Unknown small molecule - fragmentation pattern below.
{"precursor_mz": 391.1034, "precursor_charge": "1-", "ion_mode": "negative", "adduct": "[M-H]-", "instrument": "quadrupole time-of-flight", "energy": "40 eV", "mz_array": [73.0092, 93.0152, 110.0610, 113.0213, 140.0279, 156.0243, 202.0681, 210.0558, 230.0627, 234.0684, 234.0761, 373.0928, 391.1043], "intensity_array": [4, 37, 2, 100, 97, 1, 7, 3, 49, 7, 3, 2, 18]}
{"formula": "C20H19ClF2N2O2", "smiles": "Cc1c(Cl)cccc1NC(=O)C1CCN(C(=O)c2ccc(F)cc2F)CC1"}
